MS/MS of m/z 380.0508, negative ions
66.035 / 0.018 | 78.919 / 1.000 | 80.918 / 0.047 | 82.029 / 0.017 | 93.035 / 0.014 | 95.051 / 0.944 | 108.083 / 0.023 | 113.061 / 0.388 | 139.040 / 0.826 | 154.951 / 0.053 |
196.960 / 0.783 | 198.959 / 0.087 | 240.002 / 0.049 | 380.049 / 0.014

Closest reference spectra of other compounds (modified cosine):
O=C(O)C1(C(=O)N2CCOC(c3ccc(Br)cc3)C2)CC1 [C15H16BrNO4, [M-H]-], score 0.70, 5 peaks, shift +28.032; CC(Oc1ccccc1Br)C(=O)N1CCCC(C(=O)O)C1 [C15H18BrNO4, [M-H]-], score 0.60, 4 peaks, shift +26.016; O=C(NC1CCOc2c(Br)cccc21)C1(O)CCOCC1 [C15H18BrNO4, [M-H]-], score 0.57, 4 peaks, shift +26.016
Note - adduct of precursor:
[M-H]-
What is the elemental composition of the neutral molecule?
C17H20BrNO4
Key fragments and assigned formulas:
196.960 C8H6BrO-, 139.040 C7H7O3-, 113.061 C6H9O2-, 95.051 C6H7O-, 78.919 Br-
Is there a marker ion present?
78.919 = bromide
How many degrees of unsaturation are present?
8
Detected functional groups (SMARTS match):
carboxylic acid; amide; benzene ring; morpholine; aryl bromide
Inferred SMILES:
O=C(CC1(CC(=O)O)CC1)N1CCOC(c2ccc(Br)cc2)C1
Annotated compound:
2-(1-{2-[2-(4-bromophenyl)morpholin-4-yl]-2-oxoethyl}cyclopropyl)acetic acid
Instrument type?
Bruker timsTOF Pro 2
Energy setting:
40 eV
Collision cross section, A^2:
181.3
